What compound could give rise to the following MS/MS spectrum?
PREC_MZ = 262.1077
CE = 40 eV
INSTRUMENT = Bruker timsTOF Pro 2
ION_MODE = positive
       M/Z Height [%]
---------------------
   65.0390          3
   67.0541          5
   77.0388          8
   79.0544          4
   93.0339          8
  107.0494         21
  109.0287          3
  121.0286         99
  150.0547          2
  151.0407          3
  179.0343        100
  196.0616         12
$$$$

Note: [M+H-CH3OH]+ assumed; M = 262.1077 + 31.0189 = 293.1266 Da.
Within 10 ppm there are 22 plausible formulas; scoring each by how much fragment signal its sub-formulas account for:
C15H19NO5 +1.1 ppm, 94%
C8H19N7O3S -1.3 ppm, 61%
C9H20N5O4P +4.6 ppm, 56%
C8H16FN7O4 +6.3 ppm, 56%
C13H18F3NO3 +9.4 ppm, 56%
Best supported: C15H19NO5, mass error +1.1 ppm, RDBE 7.
Candidate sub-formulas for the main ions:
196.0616 C9H10NO4+, loss of C5H6
179.0343 C9H7O4+, loss of C5H9N
121.0286 C7H5O2+, loss of C7H11NO2
107.0494 C7H7O+, loss of C7H9NO3
93.0339 C6H5O+, loss of C8H11NO3
77.0388 C6H5+, loss of C8H11NO4; phenyl
67.0541 C5H7+, loss of C9H9NO4
Fragments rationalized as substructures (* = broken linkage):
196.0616 *NC(=O)c1ccc(OCC(=O)O)cc1
179.0343 *C(=O)c1ccc(OCC(=O)O)cc1
121.0286 *Oc1ccc(C(*)=O)cc1
107.0494 *COc1ccc(*)cc1
The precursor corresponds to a C15H19NO5 species with structure COC1CCCC1NC(=O)c1ccc(OCC(=O)O)cc1.
